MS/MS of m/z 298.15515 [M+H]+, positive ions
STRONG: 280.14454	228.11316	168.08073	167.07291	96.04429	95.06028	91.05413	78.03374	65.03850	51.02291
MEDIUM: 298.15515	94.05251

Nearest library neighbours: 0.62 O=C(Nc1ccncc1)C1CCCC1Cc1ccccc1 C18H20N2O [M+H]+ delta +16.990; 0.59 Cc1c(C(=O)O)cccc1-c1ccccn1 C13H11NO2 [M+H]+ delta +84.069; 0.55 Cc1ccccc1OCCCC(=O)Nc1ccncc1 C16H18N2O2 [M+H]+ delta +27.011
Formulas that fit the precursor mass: C17H19N3O2 (+0.5 ppm), C14H23ClF3N (+2.6 ppm), C9H23N5O4S (+2.7 ppm), C12H19F4N3O (+4.9 ppm); 11 CHNOPSFCl formulas within 5 ppm
Formula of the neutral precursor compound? C17H19N3O2
Identify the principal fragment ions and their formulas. 228.11316 C13H14N3O+, 95.06028 C5H7N2+, 91.05413 C7H7+
Substructure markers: 91.05413 = benzyl/tropylium
What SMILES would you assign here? CC(C)C(=O)Nc1cc(C(=O)NCc2ccccc2)ccn1
Instrument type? Orbitrap ID-X, MSn scans merged into one pseudo-MS2
Collision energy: merged NCE 20/30/40/60
